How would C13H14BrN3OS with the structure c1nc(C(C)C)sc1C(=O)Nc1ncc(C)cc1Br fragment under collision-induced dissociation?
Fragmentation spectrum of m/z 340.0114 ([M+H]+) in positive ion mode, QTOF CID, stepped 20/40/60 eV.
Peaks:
83.991 ... 44 "C3H2NS+"
90.035 ... 7 "C6H4N+"
91.042 ... 9 "C6H5N+"
112.022 ... 7 "C5H6NS+"
113.030 ... 14 "C5H7NS+"
126.038 ... 100 "C6H8NS+"
128.054 ... 35 "C6H10NS+"
154.033 ... 48 "C7H8NOS+"
169.961 ... 15 "C6H5BrN+"
212.967 ... 10 "C7H6BrN2O+"
322.001 ... 14 "C13H13BrN3S+"
340.012 ... 63 "C13H15BrN3OS+"
Collision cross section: 169.1
